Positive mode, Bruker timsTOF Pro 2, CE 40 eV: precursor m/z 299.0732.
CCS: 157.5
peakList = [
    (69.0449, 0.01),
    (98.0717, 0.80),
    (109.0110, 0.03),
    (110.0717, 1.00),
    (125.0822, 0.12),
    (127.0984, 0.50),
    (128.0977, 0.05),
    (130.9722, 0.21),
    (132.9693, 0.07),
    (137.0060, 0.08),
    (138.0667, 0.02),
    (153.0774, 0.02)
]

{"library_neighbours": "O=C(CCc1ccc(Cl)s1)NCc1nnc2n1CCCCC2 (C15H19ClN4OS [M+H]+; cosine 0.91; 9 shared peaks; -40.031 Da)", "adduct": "[M+H]+", "neutral_mass": "298.0655", "candidate_formulas": "C9H15F5O3S (-0.9 ppm), C12H15ClN4OS (+1.4 ppm), C11H15N4O2PS (+2.0 ppm), C9H19ClN4OS2 (-9.9 ppm); 59 CHNOPSFCl formulas within 10 ppm", "formula": "C12H15ClN4OS", "fragments": "130.9722 C5H4ClS+, 127.0984 C5H11N4+, 125.0822 C5H9N4+, 110.0717 C5H8N3+, 98.0717 C4H8N3+", "name": "3-(5-chlorothiophen-2-yl)-N-[(4,5-dimethyl-4H-1,2,4-triazol-3-yl)methyl]propanamide", "smiles": "c1cc(Cl)sc1CCC(=O)NCc1nnc(C)n1C"}
